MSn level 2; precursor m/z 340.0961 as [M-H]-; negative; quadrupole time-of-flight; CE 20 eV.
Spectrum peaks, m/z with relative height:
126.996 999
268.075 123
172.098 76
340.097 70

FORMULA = C16H20ClNO5
FRAGMENTS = 268.075 C13H15ClNO3-; 172.098 C8H14NO3-; 126.996 C6H4ClO-
GROUPS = carboxylic acid, amide, benzene ring, aryl chloride
SMILES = O=C(O)CCN(C(=O)COc1ccccc1Cl)C1CCOCC1
